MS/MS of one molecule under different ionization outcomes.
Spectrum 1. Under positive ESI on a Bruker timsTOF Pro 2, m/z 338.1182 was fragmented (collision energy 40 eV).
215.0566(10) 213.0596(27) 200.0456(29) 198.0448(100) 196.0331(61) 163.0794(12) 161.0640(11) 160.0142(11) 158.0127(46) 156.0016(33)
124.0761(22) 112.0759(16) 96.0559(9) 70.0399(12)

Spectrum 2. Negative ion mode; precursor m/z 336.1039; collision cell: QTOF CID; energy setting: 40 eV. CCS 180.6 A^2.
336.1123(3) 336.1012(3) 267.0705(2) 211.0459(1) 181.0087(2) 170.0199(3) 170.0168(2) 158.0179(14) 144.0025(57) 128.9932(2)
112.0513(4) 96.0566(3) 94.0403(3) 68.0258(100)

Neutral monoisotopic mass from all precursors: 337.1109 from 338.1182 as [M+H]+; 337.1112 from 336.1039 as [M-H]-.
Q: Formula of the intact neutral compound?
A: C15H17ClFN5O
Q: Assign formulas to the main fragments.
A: from the [M+H]+ precursor, 213.0596 C10H11ClFN2+, 196.0331 C10H8ClFN+, 156.0016 C7H4ClFN+, 124.0761 C7H10NO+, 112.0759 C6H10NO+
Q: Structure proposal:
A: c1ncn(C(C)C(=O)NC2CCN(c3ccc(Cl)c(F)c3)C2)n1
